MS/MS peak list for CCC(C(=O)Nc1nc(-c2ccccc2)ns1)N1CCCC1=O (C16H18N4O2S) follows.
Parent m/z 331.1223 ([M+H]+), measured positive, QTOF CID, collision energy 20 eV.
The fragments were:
86.0601 3 C4H8NO+
126.0918 100 C7H12NO+
142.0656 9
152.0711 4 C8H10NO2+
154.0868 59 C8H12NO2+
178.0438 6 C8H8N3S+
246.0707 2 C12H12N3OS+
331.1232 26 C16H19N4O2S+
